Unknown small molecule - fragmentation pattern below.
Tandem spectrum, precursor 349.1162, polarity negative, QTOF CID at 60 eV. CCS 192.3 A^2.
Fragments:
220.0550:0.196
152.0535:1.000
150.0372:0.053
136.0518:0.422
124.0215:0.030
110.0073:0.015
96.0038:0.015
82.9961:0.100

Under [M-H]-, neutral M equals 349.1162 + 1.0073 = 350.1235 Da.
Accurate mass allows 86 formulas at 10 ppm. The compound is C16H22N4OS2 (-0.1 ppm, 8 rings plus double bonds).
Peak-by-peak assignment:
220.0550 C10H10N3OS-, loss of C6H11NS
152.0535 C8H10NS-, loss of C8H11N3OS
150.0372 C8H8NS-, loss of C8H13N3OS
124.0215 C6H6NS-, loss of C10H15N3OS
82.9961 C4H3S-, loss of C12H18N4OS
Fragment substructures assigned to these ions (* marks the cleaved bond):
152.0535 *N1CCCC1c1cccs1
150.0372 *N1CCCC1c1cccs1
82.9961 *c1cccs1
Candidate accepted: CCC(CC)c1nnc(NC(=O)N2CCCC2c2cccs2)s1, C16H22N4OS2.
